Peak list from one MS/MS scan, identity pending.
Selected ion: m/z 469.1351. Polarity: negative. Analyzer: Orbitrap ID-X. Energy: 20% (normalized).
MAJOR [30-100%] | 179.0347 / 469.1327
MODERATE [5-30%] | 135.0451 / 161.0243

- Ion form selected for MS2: [M-H]-
- Candidate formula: C21H26O12
- Functional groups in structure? ester; phenol; alcohol; glycoside; benzene ring
- Structure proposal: O=C(C=Cc1ccc(O)c(O)c1)OC1C(O)C=CC(OC2OC(CO)C(O)C(O)C2O)C1O
